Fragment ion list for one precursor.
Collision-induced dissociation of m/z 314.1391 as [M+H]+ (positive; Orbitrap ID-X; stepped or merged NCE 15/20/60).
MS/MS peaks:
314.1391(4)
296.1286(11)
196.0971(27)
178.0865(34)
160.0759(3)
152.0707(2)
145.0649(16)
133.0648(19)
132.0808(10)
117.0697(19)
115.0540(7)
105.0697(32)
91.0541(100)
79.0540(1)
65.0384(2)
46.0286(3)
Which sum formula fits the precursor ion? C18H20NO4+
Suggest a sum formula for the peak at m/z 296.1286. C18H18NO3+
Is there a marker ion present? 91.0541 = benzyl/tropylium
Suggest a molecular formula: C18H19NO4
Degree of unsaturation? 10
Into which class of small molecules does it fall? Phenylpropanoids and polyketides > Phenylpropanoic acids
Which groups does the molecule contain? carboxylic acid, amide, benzene ring
Suggested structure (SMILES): O=C(O)C(Cc1ccccc1)CN(O)C(=O)Cc1ccccc1
Proposed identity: CPA inhibitor
